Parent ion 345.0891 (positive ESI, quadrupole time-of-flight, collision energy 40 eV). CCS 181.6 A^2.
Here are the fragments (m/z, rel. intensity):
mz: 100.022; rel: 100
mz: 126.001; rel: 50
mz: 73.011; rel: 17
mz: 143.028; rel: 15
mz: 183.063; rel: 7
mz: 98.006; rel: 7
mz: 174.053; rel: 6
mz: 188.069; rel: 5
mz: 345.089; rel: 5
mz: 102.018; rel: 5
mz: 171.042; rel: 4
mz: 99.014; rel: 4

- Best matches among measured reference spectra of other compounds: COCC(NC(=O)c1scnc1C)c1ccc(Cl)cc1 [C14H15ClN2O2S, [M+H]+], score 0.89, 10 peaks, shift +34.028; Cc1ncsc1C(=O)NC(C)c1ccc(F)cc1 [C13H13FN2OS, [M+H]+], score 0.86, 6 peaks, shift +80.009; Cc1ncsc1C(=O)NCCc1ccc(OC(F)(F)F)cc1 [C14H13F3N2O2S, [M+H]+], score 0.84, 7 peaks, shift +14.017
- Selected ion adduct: [M+H]+
- Formulas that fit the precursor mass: C17H19ClF2OS (+1.5 ppm), C15H15F3N2O2S (+3.5 ppm), C13H26ClO2PS2 (+5.2 ppm), C11H14FN6O4P (+5.8 ppm), C10H13F5N6S (-7.1 ppm); 106 CHNOPSFCl formulas within 10 ppm
- Composition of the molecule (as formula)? C15H15F3N2O2S
- formula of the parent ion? C15H16F3N2O2S+
- Proposed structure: COCC(NC(=O)c1scnc1C)c1cccc(C(F)(F)F)c1
